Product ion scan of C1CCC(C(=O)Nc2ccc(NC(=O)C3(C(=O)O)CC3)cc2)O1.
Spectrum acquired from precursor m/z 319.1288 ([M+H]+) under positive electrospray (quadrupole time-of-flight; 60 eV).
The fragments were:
**dominant [over 30%]** 80.0506, 107.0589, 109.0782, 119.0614, 71.0488, 93.0573, 209.0691, 157.0757
**intermediate [5 to 30%]** 95.0129, 113.0233, 87.0249
